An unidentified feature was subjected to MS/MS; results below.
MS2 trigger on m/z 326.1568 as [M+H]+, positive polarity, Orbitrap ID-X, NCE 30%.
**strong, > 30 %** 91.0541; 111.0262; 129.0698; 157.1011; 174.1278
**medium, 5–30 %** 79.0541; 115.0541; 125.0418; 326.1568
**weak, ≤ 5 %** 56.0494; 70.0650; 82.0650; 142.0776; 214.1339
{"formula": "C20H23NOS", "name": "3-(3-methylthiophen-2-yl)-1-{6-phenyl-2-azaspiro[3.3]heptan-2-yl}propan-1-one", "smiles": "Cc1ccsc1CCC(=O)N1CC2(CC(c3ccccc3)C2)C1"}
